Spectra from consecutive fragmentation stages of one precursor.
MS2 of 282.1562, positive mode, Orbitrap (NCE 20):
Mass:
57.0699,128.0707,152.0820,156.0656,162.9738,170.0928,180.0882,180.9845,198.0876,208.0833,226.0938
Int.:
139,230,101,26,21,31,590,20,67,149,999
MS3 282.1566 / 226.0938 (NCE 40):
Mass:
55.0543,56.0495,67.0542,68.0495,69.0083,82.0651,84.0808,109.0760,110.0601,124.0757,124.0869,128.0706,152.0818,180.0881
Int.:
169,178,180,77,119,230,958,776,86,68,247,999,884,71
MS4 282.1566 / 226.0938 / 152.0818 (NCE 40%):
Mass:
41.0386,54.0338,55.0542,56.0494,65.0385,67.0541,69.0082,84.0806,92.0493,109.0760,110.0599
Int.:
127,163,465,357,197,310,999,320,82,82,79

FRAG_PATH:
C12H20N5O3+, minus C4H8 gives C8H12N5O3+
adduct	[M+H]+
formula	C12H19N5O3
smiles	CC(C)(C)n1nnc(C(=O)N2CCCCC2C(=O)O)n1
